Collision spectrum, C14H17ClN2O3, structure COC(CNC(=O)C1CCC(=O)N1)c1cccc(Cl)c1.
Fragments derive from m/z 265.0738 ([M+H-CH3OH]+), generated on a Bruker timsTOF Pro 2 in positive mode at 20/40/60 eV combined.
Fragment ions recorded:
strong (>30%): 84.045 [C4H6NO+] 119.073 [C8H9N+] 154.042 [C8H9ClN+]
medium (5-30%): 118.066 [C8H8N+] 265.075 [C13H14ClN2O2+]
weak (<5%): 91.054 [C7H7+] 102.047 [C8H6+] 137.015 [C8H6Cl+] 220.054 [C12H11ClNO+]
Collision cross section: 163.6
